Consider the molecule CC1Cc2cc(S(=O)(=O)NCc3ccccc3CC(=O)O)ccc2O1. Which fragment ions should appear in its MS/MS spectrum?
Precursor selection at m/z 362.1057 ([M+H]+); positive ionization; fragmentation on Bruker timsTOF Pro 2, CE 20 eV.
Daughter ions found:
344.0957 4 C18H18NO4S+
214.0534 7 C9H12NO3S+
197.0268 100 C9H9O3S+
149.0602 70 C9H9O2+
133.0650 11 C9H9O+
121.0652 16 C8H9O+
93.0702 3 C7H9+
Ion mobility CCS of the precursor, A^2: 183.9
